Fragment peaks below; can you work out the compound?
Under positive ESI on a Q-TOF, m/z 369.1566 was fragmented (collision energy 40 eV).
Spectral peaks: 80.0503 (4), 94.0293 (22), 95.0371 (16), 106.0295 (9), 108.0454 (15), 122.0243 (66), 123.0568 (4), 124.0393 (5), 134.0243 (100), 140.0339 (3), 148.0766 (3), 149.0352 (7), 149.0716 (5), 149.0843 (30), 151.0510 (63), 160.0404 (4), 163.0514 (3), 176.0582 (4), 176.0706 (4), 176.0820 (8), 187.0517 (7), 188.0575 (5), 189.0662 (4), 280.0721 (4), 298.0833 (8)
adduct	[M+H]+
precursor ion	C19H21N4O4+
fragments	298.0833 C15H12N3O4+; 176.0820 C9H10N3O+; 151.0510 C7H7N2O2+; 134.0243 C7H4NO2+; 122.0243 C6H4NO2+; 108.0454 C6H6NO+; 106.0295 C6H4NO+; 94.0293 C5H4NO+
formula	C19H20N4O4
smiles	NC(=O)c1ncoc1C1C2CC1N(C(=O)c1ccnc(OC3CCC3)c1)C2
name	5-[2-(2-cyclobutoxypyridine-4-carbonyl)-2-azabicyclo[2.1.1]hexan-5-yl]-1,3-oxazole-4-carboxamide
